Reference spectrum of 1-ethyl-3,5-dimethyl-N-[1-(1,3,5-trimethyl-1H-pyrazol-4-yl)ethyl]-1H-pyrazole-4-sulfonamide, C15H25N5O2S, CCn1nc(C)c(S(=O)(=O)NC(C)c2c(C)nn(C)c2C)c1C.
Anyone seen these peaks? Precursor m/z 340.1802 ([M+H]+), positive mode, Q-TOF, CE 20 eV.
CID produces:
204.081 (100), 137.108 (95), 340.181 (66), 111.092 (46), 187.054 (32), 230.096 (9), 206.078 (6)
Collision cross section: 181.7
